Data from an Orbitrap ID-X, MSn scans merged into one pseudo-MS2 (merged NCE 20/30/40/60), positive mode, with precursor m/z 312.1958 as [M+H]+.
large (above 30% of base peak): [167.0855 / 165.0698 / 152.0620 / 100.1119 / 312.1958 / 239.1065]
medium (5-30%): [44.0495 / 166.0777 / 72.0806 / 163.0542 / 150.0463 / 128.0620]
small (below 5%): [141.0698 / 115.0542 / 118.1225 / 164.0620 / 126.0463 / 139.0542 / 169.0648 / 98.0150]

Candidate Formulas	C20H25NO2 (0.0 ppm), C13H25N7S (-2.2 ppm), C15H26ClN5 (+2.7 ppm), C14H31Cl2N3 (-3.1 ppm), C17H26FNO3 (-3.7 ppm); 12 CHNOPSFCl formulas within 5 ppm
Formula	C20H25NO2
Groups	ester; tertiary amine; benzene ring
Smiles	CCN(CC)CCOC(=O)C(c1ccccc1)c1ccccc1
Name	adiphenine
